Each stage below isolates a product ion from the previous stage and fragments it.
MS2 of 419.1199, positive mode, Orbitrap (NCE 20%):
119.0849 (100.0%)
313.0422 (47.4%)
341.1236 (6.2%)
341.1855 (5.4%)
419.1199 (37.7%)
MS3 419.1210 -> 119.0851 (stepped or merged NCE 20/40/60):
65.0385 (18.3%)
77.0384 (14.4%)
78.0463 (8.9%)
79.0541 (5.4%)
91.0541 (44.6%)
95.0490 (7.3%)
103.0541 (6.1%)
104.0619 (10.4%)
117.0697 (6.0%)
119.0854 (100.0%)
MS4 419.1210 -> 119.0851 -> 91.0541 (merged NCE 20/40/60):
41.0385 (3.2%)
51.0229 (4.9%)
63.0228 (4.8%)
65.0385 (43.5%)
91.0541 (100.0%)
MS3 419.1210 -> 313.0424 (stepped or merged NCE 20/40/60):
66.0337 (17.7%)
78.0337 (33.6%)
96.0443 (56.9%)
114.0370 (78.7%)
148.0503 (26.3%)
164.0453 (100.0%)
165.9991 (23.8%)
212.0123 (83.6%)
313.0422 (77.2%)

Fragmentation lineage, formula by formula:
C19H23N4O3S2+ -(C10H12N4O3S2)-> C9H11+ -(C2H4)-> C7H7+
C19H23N4O3S2+ -(C8H10)-> C11H13N4O3S2+
- Precursor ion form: [M+H]+
- Elemental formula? C19H22N4O3S2
- Output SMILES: Cc1ccc(C)c(Cn2nc3ccc(S(=O)(=O)N4CCSCC4)cn3c2=O)c1
